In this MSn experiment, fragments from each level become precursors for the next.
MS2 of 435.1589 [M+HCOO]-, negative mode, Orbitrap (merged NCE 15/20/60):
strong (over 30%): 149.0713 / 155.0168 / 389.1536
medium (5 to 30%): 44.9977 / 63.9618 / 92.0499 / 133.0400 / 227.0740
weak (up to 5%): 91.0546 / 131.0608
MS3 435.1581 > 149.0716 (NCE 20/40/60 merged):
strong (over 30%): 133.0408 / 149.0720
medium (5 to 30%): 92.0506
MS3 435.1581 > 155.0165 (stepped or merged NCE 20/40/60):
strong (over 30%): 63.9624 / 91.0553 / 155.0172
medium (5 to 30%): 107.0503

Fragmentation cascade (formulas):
C22H20FN6O3- -(C14H11FN4O2)-> C8H9N2O-
formula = C21H19FN6O
name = 3-{[2-(4-FLUOROPHENYL)IMIDAZO[1,2-A]PYRAZIN-3-YL]AMINO}-N-[(PYRIDIN-2-YL)METHYL]PROPANAMIDE
smiles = c1(F)ccc(-c2nc3cnccn3c2NCCC(=O)NCc2ccccn2)cc1
